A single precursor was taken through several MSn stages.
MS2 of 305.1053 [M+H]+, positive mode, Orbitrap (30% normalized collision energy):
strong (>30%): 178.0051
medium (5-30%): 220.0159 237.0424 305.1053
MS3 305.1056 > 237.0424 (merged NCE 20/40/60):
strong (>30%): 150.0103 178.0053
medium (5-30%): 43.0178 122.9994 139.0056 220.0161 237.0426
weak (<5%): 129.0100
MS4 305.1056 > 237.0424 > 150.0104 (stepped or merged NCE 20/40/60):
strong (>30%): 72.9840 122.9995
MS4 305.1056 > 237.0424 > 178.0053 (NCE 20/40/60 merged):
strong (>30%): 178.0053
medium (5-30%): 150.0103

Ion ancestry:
C16H18ClN2O2+ -(C5H8)-> C11H10ClN2O2+ -(C3H5NO2)-> C8H5ClN+
C16H18ClN2O2+ -(C5H8)-> C11H10ClN2O2+ -(C2H5NO)-> C9H5ClNO+
FORMULA: C16H17ClN2O2
SMILES: Cc1onc(-c2ccccc2Cl)c1C(=O)NC1CCCC1
NAME: 3-(2-chlorophenyl)-N-cyclopentyl-5-methyl-1,2-oxazole-4-carboxamide
